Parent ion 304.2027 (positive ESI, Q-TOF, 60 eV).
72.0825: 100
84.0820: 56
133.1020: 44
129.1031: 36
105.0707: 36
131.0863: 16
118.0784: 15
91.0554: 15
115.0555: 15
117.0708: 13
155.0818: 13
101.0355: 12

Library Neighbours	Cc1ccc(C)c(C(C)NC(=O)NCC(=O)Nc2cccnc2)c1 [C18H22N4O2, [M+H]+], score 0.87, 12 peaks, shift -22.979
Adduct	[M+H]+
Neutral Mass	303.1947
Formula	C17H25N3O2
Precursor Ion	C17H26N3O2+
Diagnostic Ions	91.0554 = benzyl/tropylium
Groups	amide; urea; benzene ring; pyrrolidine
Smiles	Cc1cc(C)cc(CCNC(=O)NCC(=O)N2CCCC2)c1
